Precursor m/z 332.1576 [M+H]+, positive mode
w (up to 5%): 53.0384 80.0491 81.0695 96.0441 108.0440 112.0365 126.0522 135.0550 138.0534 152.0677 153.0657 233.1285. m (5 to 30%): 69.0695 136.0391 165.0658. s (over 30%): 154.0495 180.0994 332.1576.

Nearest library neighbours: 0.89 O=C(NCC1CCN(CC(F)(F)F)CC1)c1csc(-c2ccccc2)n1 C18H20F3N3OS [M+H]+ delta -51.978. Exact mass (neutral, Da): 331.1508. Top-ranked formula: C15H20F3N3O2. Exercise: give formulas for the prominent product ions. 180.0994 C8H13F3N+; 136.0391 C7H6NO2+; 69.0695 C5H9+. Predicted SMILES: Cn1cccc(C(=O)NCC2CCN(CC(F)(F)F)CC2)c1=O. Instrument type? Orbitrap ID-X. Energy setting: stepped or merged NCE 20/30/60.
